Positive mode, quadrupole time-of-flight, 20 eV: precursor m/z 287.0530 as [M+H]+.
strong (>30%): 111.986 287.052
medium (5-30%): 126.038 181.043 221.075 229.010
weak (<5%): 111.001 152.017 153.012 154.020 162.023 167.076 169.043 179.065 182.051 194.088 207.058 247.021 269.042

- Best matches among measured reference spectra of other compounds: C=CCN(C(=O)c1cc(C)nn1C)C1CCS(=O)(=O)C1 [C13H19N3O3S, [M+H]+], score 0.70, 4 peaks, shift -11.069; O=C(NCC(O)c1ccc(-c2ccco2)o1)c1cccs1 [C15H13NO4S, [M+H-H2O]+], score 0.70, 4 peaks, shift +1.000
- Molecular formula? C11H14N2O3S2
- Neutral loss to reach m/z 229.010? C3H6O
- Give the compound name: N-(1,1-dioxo-1lambda6-thiolan-3-yl)-N-(prop-2-en-1-yl)-1,3-thiazole-4-carboxamide
- Identify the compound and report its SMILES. S1(=O)(=O)CCC(N(CC=C)C(=O)c2cscn2)C1
